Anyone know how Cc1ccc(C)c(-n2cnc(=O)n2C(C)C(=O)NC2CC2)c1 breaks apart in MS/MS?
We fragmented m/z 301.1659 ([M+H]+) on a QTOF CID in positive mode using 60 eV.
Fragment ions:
s [over 30%]	190.0978 [C10H12N3O+] / 147.0922 / 132.0686 / 130.0655 / 120.0813 / 105.0702 [C8H9+] / 103.0546 [C8H7+] / 91.0543 [C7H7+] / 84.0811 [C5H10N+] / 79.0545 / 77.0389 [C6H5+]
CCS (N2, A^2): 177.1
